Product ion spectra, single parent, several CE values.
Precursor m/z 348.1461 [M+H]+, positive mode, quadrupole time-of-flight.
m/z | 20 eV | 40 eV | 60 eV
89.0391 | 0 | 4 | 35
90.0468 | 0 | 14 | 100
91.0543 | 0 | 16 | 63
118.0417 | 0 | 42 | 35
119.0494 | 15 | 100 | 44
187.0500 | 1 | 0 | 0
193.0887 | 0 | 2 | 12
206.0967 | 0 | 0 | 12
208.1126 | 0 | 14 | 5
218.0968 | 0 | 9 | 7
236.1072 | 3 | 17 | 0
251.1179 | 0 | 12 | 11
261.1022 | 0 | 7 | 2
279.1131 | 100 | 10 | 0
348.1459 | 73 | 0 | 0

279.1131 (C17H15N2O2+) dominates at low energy and 90.0468 (C7H6+) at high energy.
Question: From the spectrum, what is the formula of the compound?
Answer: C19H17N5O2
Question: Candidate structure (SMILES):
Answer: O=C(Nc1ccc2c(c1)C(=O)NCC2)c1ccc(Cn2cncn2)cc1
